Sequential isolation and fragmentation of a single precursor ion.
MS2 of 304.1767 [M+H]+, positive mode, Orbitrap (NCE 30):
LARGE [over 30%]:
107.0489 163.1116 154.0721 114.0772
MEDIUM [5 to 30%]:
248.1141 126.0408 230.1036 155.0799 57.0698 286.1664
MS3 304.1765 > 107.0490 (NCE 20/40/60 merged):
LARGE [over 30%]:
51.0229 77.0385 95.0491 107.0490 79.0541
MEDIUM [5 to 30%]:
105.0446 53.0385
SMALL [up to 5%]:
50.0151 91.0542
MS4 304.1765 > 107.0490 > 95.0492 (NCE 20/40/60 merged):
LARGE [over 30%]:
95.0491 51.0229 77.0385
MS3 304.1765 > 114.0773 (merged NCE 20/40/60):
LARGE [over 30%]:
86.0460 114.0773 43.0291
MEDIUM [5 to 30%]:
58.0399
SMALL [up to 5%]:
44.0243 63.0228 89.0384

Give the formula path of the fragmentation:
C15H22N5O2+ -(C8H15N5O)-> C7H7O+ -(C)-> C6H7O+
C15H22N5O2+ -(C12H14O2)-> C3H8N5+
{"formula": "C15H21N5O2", "smiles": "c1(NC(=O)COc2ccc(C(C)CC)cc2)nnn(CC)n1"}
